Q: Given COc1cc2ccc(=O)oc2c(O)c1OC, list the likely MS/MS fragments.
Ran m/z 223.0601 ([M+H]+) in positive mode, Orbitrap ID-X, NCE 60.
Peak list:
78.0462	100
162.0313	68
134.0363	63
107.0490	39
106.0412	37
105.0334	35
133.0284	33
207.0294	20
123.0440	18
95.0490	17
179.0342	16
150.0312	15
